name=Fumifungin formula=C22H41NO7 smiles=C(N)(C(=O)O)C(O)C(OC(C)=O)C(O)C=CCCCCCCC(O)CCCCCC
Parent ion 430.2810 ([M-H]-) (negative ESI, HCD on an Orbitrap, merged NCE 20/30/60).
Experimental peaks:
major [30-100%]: m/z 74.0244 [C2H4NO2-], 116.0350 [C4H6NO3-], 430.2790 [C22H40NO7-]
moderate [5-30%]: m/z 58.0295 [C2H4NO-], 98.0245 [C4H4NO2-], 140.0349 [C6H6NO3-]
minor [0-5%]: m/z 41.9982, 70.0295 [C3H4NO-], 71.0135 [C3H3O2-], 72.0452 [C3H6NO-]
